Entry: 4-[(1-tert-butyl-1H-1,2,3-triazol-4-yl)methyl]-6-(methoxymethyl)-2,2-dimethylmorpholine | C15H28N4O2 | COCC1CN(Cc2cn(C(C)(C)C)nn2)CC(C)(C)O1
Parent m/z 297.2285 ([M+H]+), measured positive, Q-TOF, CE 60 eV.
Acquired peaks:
80.0502 25 [C5H6N+] | 82.0406 23 [C3H4N3+] | 83.0610 42 | 84.0813 100 [C5H10N+] | 94.0656 58 [C6H8N+] | 98.0970 46 [C6H12N+] | 108.0813 26 [C7H10N+] | 109.0779 20 [C6H9N2+]
Collision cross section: 176.8
